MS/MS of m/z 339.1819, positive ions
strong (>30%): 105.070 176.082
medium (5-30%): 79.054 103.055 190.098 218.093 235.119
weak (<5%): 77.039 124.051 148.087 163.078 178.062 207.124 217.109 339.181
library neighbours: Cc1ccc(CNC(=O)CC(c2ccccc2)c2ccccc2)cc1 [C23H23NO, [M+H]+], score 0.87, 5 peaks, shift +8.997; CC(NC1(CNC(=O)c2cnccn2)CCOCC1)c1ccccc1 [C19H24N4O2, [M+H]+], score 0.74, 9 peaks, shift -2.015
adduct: [M+H]+
candidate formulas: C19H22N4O2 (+1.0 ppm), C19H30OS2 (+2.4 ppm), C15H30O6S (-5.0 ppm), C15H18N10 (+9.0 ppm); 39 CHNOPSFCl formulas within 10 ppm
formula: C19H22N4O2
rdbe: 11
smiles: Cc1nc2cc(O)nn2c(C)c1CCC(=O)NC(C)c1ccccc1
name: 3-{2-hydroxy-5,7-dimethylpyrazolo[1,5-a]pyrimidin-6-yl}-N-(1-phenylethyl)propanamide
instrument: Bruker timsTOF Pro 2
collision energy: 40 eV
ccs: 176.5
